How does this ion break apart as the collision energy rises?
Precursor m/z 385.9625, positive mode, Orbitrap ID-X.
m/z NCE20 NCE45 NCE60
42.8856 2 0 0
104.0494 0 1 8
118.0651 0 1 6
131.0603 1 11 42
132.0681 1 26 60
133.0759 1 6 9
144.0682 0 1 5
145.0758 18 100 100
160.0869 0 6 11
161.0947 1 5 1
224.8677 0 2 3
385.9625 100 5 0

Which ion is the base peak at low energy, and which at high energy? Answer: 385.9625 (C13H13BrN3O2S2+) and 145.0758 (C9H9N2+), respectively.
1. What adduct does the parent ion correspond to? [M+H]+
2. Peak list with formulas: 160.0869 C9H10N3+, 145.0758 C9H9N2+, 132.0681 C8H8N2+, 131.0603 C8H7N2+
3. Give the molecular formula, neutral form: C13H12BrN3O2S2
4. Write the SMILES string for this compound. O=S(=O)(NCCc1c[nH]c2ncccc12)c1ccc(Br)s1
5. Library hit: 5-BROMO-N-(2-{1H-PYRROLO[2,3-B]PYRIDIN-3-YL}ETHYL)THIOPHENE-2-SULFONAMIDE
